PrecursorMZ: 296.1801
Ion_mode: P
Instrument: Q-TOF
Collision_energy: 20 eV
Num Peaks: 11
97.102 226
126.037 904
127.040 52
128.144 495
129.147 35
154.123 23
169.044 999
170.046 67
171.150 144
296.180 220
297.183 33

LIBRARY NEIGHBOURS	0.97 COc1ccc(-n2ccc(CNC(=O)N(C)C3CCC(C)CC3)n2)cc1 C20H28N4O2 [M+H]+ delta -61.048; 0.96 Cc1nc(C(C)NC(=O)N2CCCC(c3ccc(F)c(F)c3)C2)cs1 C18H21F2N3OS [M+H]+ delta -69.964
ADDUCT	[M+H]+
FORMULA	C15H25N3OS
FRAGMENTS	169.044 C7H9N2OS+; 128.144 C8H18N+; 126.037 C6H8NS+
SMILES	Cc1nc(C(C)NC(=O)N(C)C2CCC(C)CC2)cs1
